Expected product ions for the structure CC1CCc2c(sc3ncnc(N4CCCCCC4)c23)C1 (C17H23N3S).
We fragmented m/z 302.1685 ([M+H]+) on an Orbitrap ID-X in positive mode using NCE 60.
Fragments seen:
strong (>30%): 302.169 [C17H24N3S+]
medium (5-30%): 46.995 55.054 [C4H7+] 62.018 178.044 [C8H8N3S+] 205.080 [C11H13N2S+] 220.091 [C11H14N3S+] 232.091 [C12H14N3S+] 260.122 [C14H18N3S+]
weak (<5%): 61.011 98.096 [C6H12N+] 203.064 [C11H11N2S+] 218.075 [C11H12N3S+]
